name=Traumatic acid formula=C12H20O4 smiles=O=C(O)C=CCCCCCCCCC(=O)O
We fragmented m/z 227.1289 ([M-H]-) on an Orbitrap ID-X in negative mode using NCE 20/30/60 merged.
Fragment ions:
    {183.1386, 1.00}
    {227.1282, 0.26}
    {165.1283, 0.22}
